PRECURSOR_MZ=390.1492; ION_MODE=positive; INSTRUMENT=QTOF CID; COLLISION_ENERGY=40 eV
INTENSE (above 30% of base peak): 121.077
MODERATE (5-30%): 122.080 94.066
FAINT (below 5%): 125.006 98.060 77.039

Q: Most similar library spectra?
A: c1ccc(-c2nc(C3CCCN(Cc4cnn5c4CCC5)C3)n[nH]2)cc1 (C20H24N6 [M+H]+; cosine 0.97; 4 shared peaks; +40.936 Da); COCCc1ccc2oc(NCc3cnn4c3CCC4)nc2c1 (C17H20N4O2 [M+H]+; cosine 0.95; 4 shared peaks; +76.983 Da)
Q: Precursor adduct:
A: [M+H]+
Q: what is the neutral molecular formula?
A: C19H23N3O4S
Q: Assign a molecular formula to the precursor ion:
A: C19H24N3O4S+
Q: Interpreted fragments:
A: 121.077 C7H9N2+, 94.066 C6H8N+
Q: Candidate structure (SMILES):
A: O=C(NC1CCCc2cn[nH]c21)C1(S(=O)(=O)c2ccccc2)CCOCC1
